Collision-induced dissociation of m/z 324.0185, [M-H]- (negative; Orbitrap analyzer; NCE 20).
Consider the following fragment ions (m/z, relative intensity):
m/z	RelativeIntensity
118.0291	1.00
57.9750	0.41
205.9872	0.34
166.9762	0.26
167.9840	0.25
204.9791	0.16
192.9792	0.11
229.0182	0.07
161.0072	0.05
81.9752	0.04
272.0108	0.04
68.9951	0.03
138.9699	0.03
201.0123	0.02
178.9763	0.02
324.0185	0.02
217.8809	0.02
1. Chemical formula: C12H6F3N5OS
2. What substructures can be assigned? benzene ring, trifluoromethyl
3. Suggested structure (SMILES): FC(F)(F)c1nnc2sc(Cc3noc4ccccc34)nn12
